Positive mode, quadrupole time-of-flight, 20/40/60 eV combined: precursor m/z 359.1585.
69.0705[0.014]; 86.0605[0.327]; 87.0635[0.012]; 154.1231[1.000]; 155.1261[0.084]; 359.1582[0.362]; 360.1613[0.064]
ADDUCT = [M+H]+
FORMULA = C17H21F3N2O3
FRAGMENTS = 154.1231 C9H16NO+, 86.0605 C4H8NO+
SMILES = N(C(=O)C1COCCN1CC1CCC1)c1cccc(OC(F)(F)F)c1
